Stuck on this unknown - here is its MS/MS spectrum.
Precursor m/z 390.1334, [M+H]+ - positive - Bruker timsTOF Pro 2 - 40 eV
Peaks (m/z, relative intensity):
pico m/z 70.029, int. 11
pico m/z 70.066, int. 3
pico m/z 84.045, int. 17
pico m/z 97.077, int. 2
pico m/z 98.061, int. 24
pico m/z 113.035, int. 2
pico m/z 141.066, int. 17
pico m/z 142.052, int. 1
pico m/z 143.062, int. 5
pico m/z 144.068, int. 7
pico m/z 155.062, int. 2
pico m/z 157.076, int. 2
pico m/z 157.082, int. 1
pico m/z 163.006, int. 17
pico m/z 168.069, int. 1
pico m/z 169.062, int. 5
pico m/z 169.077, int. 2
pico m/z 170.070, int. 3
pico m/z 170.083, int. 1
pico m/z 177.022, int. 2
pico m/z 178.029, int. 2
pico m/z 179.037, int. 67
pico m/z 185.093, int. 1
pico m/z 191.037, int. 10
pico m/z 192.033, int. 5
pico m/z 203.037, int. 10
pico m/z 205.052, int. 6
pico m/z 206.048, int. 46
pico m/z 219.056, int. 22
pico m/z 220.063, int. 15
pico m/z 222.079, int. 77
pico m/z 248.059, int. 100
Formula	C18H20ClN5O3
Groups	imide; aniline nitrogen; nitrile; urea; benzene ring; piperazine; aryl chloride
Smiles	O=C(NC1CCC(=O)N(C)C1=O)N1CCN(c2ccc(C#N)cc2Cl)CC1
